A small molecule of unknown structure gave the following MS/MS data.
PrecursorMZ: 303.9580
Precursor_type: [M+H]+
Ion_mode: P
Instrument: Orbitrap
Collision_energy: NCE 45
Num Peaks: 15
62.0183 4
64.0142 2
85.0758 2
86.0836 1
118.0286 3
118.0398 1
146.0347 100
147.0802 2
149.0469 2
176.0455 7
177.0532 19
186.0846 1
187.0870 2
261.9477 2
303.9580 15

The [M+H]+ assignment implies a neutral mass of 303.9580 - 1.0073 = 302.9507 Da.
Elemental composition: C8H6IN3O2, +0.8 ppm, RDBE 7.
Annotated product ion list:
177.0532 C8H7N3O2+, loss of an iodine radical (I)
176.0455 C8H6N3O2+, loss of hydrogen iodide (HI)
146.0347 C7H4N3O+, loss of CH3IO
Proposed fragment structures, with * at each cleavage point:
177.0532 *c1[nH]nc2ncc(C(=O)OC)cc12
176.0455 *c1[nH]nc2ncc(C(=O)OC)cc12
146.0347 *C(=O)c1cnc2n[nH]c(*)c2c1
It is METHYL 3-IODO-1H-PYRAZOLO[3,4-B]PYRIDINE-5-CARBOXYLATE, C8H6IN3O2; SMILES string COC(=O)c1cnc2n[nH]c(I)c2c1.
